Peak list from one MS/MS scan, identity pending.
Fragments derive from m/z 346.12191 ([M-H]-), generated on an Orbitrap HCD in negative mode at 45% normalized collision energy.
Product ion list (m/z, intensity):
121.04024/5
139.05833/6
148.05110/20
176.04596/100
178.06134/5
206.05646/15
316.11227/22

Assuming [M-H]-, subtracting the adduct gives 346.12191 + 1.0073 = 347.1292 Da for the neutral.
Tolerance 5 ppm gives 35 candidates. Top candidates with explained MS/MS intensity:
C14H19F2N3O5 -0.3 ppm, 84%
C10H18FN9O2S +1.1 ppm, 87%
C17H18FN3O4 +3.0 ppm, 84%
C17H21N3O3S -3.4 ppm, 100%
Top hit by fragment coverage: C17H21N3O3S [-3.4 ppm, RDBE 9]
Proposed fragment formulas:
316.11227 C16H18N3O2S-, loss of formaldehyde (CH2O)
148.05110 C7H6N3O-, loss of C10H14O2S
121.04024 C6H5N2O-, loss of C11H15NO2S
Structure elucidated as C1CN(C(=O)c2cnn(-c3ccccc3)c2)CCCC1S(C)(=O)=O; its formula is C17H21N3O3S.
